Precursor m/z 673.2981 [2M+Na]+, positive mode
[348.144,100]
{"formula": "C17H19N5O2", "instrument": "Bruker timsTOF Pro 2", "collision_energy": "40 eV", "ccs": "277.7"}
